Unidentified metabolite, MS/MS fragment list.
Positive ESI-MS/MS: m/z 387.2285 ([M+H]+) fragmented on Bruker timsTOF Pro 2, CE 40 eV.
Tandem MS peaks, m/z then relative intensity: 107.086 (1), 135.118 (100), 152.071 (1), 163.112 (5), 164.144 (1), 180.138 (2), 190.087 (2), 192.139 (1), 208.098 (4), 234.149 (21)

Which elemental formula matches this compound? C22H30N2O4. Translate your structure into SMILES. C1C2CC3CC1CC(C(=O)NCCC(=O)Nc1ccc(OC)c(OC)c1)(C2)C3. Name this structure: 3-[(adamantan-1-yl)formamido]-N-(3,4-dimethoxyphenyl)propanamide.
